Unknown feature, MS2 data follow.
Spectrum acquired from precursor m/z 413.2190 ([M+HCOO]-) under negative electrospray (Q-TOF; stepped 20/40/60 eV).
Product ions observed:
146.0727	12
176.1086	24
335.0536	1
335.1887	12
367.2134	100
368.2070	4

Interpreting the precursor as [M+HCOO]- gives M = 413.2190 - 44.9982, i.e. 368.2208 Da.
Mass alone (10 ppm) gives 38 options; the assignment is C21H28N4O2, error -1.2 ppm, RDBE 10.
Peak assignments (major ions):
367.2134 C21H27N4O2-, loss of formic acid from the adduct (CH2O2)
335.1887 C20H23N4O-, loss of C2H6O3
176.1086 C11H14NO-, loss of C11H15N3O3
146.0727 C8H8N3-, loss of C14H21NO4
Structural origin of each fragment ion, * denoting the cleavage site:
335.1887 *C1CC(CNC(=O)c2ccc(CC(C)C)cc2)N(c2ccncn2)C1
176.1086 *NC(=O)c1ccc(CC(C)C)cc1
146.0727 *C1CC(*)N(c2ccncn2)C1
What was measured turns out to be COC1CC(CNC(=O)c2ccc(CC(C)C)cc2)N(c2ccncn2)C1, i.e. C21H28N4O2.
